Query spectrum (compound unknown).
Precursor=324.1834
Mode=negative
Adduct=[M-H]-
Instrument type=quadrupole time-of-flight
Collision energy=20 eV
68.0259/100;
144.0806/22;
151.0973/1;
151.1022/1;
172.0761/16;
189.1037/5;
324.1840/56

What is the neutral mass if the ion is [M-H]-? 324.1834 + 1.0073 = 325.1907 Da.
Candidate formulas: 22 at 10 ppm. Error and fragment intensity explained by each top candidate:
C18H23N5O +1.3 ppm, 100%
C15H24FN5O2 -2.2 ppm, 100%
C16H28N3O2P -3.8 ppm, 99%
C15H27N5OS -9.1 ppm, 100%
Rather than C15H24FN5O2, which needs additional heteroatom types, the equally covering C18H23N5O is selected (+1.3 ppm, RDBE 10).
The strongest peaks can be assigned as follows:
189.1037 C11H13N2O-, loss of C7H9N3
172.0761 C11H10NO-, loss of C7H12N4
144.0806 C10H10N-, loss of C8H12N4O
68.0259 C2H2N3-, loss of C16H20N2O
Match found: C18H23N5O / C1CC1c1ccc(CNC(=O)N2CCCC(n3cncn3)C2)cc1
